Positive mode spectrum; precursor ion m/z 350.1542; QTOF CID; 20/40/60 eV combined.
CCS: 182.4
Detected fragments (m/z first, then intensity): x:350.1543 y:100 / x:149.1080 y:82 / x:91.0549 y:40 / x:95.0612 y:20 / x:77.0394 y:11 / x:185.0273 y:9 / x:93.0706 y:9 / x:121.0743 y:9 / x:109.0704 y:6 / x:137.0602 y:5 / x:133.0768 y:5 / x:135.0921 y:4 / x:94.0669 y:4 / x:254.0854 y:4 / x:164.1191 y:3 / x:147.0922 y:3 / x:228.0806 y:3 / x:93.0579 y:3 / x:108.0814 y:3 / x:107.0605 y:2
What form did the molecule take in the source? [M+H]+. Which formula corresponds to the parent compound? C17H23N3O3S. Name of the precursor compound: 1-(2-methoxy-5-methylbenzenesulfonyl)-2-(3-methyl-1H-pyrazol-5-yl)piperidine. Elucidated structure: COc1ccc(C)cc1S(=O)(=O)N1CCCCC1c1cc(C)n[nH]1.
